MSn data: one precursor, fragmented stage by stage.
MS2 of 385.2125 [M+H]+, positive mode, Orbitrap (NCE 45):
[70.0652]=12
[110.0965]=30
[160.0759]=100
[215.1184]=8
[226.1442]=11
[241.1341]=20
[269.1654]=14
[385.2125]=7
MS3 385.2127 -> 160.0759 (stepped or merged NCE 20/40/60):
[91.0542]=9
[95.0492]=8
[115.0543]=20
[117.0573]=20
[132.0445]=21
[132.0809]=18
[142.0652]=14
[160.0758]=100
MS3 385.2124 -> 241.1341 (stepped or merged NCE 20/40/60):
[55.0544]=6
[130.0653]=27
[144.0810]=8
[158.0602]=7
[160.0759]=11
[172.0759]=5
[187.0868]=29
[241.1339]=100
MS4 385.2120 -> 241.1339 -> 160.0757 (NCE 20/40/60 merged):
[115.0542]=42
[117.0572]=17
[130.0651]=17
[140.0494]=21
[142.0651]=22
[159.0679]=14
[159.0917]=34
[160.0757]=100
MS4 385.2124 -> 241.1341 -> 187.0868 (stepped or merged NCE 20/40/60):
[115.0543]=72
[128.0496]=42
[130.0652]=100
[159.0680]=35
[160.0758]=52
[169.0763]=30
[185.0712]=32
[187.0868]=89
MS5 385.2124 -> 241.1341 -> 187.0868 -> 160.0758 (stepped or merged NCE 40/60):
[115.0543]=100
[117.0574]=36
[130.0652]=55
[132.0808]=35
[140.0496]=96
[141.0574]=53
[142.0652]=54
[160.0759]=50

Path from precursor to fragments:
C22H29N2O4+ -(C12H19NO3)-> C10H10NO+
C22H29N2O4+ -(C7H12O3)-> C15H17N2O+ -(C5H7N)-> C10H10NO+
C22H29N2O4+ -(C7H12O3)-> C15H17N2O+ -(C4H6)-> C11H11N2O+ -(CHN)-> C10H10NO+
Anyone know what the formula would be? C22H28N2O4. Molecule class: Indolizidines. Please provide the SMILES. C(=COC)(C(=O)OC)C1CC2N(CCC23C(=O)Nc2ccccc23)CC1CC. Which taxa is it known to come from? Uncaria rhynchophylla, Uncaria tomentosa and 25 more.
